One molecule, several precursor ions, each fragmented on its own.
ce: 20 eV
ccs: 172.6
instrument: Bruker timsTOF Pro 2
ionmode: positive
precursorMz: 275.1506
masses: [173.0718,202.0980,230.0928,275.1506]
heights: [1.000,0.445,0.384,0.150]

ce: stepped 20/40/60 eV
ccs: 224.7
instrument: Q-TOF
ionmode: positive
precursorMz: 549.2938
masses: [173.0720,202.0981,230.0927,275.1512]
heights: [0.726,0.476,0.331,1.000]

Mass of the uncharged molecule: 274.1433 from 275.1506 as [M+H]+; 274.1433 from 549.2938 as [2M+H]+.
FORMULA: C14H18N4O2
FRAGMENTS: from the [2M+H]+ precursor, 275.1512 C14H19N4O2+; 230.0927 C12H12N3O2+; 202.0981 C11H12N3O+; 173.0720 C10H9N2O+
SMILES: Cc1nc2cc(C(=O)NCC(=O)N(C)C)ccc2n1C
